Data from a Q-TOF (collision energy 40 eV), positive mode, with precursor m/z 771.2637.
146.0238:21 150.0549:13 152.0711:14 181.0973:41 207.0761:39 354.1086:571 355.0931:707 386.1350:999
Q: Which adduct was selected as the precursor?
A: [2M+H]+
Q: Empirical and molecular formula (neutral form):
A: C19H19N3O6
Q: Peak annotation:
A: 386.1350 C19H20N3O6+; 354.1086 C18H16N3O5+; 181.0973 C9H13N2O2+
Q: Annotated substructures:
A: ester; amide; methoxy; benzene ring
Q: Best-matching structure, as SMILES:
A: CNC(=O)c1ccc(OC)c(NC(=O)C(=O)Nc2ccc(C(=O)OC)cc2)c1
